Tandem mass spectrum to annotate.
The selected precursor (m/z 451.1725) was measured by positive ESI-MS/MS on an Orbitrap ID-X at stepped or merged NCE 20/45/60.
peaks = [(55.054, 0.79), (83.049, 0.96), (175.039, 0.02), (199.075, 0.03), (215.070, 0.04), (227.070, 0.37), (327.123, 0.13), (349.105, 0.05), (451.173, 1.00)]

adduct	[M+Na]+
neutral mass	428.1835
formula	C24H28O7
class	Phenylpropanoids and polyketides / Coumarins and derivatives
np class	Shikimates and Phenylpropanoids > Coumarins
name	Praeruptorin E
smiles	CC=C(C)C(=O)OC1C(OC(=O)CC(C)C)c2c(ccc3ccc(=O)oc23)OC1(C)C
main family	Acanthaceae
